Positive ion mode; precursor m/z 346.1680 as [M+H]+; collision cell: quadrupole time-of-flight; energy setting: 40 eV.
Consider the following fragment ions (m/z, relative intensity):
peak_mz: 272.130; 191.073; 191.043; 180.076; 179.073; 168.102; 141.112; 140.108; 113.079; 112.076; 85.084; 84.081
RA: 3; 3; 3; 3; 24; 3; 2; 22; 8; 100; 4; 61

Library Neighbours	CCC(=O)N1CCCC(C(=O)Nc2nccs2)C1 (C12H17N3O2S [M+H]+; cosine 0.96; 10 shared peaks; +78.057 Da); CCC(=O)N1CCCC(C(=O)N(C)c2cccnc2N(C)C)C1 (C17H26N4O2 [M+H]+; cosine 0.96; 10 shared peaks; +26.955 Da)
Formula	C17H20FN5O2
Precursor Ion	C17H21FN5O2+
Smiles	CCC(=O)N1CCCC(C(=O)Nc2nc(-c3ccccc3F)n[nH]2)C1
